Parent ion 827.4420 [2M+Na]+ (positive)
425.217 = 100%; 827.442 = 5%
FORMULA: C21H30N4O4
INSTRUMENT: Bruker timsTOF Pro 2
COLLISION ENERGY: stepped 20/40/60 eV
CCS: 279.0
